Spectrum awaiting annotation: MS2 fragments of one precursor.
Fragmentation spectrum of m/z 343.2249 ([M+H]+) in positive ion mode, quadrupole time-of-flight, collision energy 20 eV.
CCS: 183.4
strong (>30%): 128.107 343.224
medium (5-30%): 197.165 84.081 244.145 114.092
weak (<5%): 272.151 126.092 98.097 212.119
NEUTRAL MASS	342.2168
PRECURSOR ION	C18H27N6O+
FRAGMENTS	272.151 C14H18N5O+, 197.165 C11H21N2O+, 128.107 C7H14NO+, 114.092 C6H12NO+, 84.081 C5H10N+
NEUTRAL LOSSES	C4H9N (pyrrolidine) to 272.151
FORMULA	C18H26N6O
GROUPS	methoxy, tertiary amine, benzene ring, pyrrolidine
NAME	5-{[(2S,4S)-4-methoxy-2-[(pyrrolidin-1-yl)methyl]pyrrolidin-1-yl]methyl}-1-phenyl-1H-1,2,3,4-tetrazole
SMILES	C1(OC)CC(CN2CCCC2)N(Cc2nnnn2-c2ccccc2)C1
